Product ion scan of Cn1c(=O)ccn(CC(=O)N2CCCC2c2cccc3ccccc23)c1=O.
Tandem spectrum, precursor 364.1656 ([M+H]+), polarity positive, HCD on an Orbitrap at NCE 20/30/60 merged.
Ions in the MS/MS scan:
s 30-100%: 82.028 [C4H4NO+], 139.050 [C6H7N2O2+], 167.045 [C7H7N2O3+], 198.128 [C14H16N+]. m 5-30%: 55.018 [C3H3O+], 134.071, 165.070 [C13H9+], 166.078 [C13H10+], 181.101 [C14H13+], 286.166. w 0-5%: 55.054 [C4H7+].
